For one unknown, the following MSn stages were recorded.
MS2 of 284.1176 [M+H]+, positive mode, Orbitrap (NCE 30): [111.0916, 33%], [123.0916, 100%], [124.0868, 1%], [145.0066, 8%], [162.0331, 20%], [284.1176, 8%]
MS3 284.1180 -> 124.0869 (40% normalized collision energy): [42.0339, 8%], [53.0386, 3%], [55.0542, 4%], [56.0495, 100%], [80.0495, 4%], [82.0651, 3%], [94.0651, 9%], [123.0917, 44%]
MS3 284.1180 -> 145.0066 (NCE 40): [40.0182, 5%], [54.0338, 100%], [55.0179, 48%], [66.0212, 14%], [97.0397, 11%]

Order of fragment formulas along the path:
C11H18N5O2S+ -(C5H8N2O2S)-> C6H10N3+
C11H18N5O2S+ -(C7H13N3)-> C4H5N2O2S+
formula	C11H17N5O2S
smiles	Cc1nn(C)c(C)c1CNS(=O)(=O)c1ccnn1C
